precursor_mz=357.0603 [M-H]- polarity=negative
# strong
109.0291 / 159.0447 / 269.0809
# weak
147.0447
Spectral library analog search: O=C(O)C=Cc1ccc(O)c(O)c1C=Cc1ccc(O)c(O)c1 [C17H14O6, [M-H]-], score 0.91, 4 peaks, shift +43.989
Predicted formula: C18H14O8
Calculated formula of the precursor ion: C18H13O8-
Fragment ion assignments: 269.0809 C16H13O4-; 159.0447 C10H7O2-; 109.0291 C6H5O2-
What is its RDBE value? 12
Superclass/class: Phenylpropanoids and polyketides > Stilbenes
Does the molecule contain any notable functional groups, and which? carboxylic acid; phenol; benzene ring
Compound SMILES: O=C(O)C=Cc1ccc(O)c(O)c1C(=Cc1ccc(O)c(O)c1)C(=O)O
Instrument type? Orbitrap ID-X
CE: NCE 20
